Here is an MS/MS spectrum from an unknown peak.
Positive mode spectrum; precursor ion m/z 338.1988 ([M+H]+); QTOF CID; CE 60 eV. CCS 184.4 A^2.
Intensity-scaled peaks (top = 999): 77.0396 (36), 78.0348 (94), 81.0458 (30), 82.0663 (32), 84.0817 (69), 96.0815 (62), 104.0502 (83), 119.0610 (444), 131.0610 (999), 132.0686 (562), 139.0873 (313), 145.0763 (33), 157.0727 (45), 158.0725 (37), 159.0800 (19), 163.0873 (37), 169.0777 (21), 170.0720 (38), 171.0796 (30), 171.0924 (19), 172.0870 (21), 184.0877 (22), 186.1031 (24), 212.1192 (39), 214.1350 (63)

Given [M+H]+, one obtains M = 338.1988 - 1.0073 = 337.1915 Da.
Got 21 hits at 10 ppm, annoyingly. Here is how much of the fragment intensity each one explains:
C16H24FN5O2 +0.4 ppm, 97%
C17H28N3O2P -1.2 ppm, 95%
C19H23N5O +3.7 ppm, 99%
C16H27N5OS -6.3 ppm, 95%
Scoring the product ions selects C19H23N5O (mass error +3.7 ppm, RDBE 11).
Subformula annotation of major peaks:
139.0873 C7H11N2O+, loss of C12H13N3
132.0686 C8H8N2+, loss of C11H16N3O
131.0610 C8H7N2+, loss of C11H17N3O
119.0610 C7H7N2+, loss of C12H17N3O
84.0817 C5H10N+, loss of C14H14N4O; tetrahydropyridinium (piperidine type)
Substructure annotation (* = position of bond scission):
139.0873 *C(*)c1nnc(C2CCC2)o1
132.0686 *Cc1cccc2nccn12
131.0610 *Cc1cccc2nccn12
119.0610 *c1cccc2nccn12
Top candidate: 2-(5-cyclobutyl-1,3,4-oxadiazol-2-yl)-1-({imidazo[1,2-a]pyridin-5-yl}methyl)piperidine, C19H23N5O, SMILES c1cc(CN2CCCCC2c2nnc(C3CCC3)o2)n2ccnc2c1
Configuration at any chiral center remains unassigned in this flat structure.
